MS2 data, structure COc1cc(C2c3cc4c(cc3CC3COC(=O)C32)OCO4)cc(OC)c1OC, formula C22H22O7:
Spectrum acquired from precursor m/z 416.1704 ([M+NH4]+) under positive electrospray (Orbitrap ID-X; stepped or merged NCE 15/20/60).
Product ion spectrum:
m/z, Relative
231.065, 1.00
129.070, 0.41
157.065, 0.19
173.060, 0.13
187.075, 0.07
185.060, 0.07
399.145, 0.04
128.062, 0.03
172.052, 0.02
143.049, 0.02
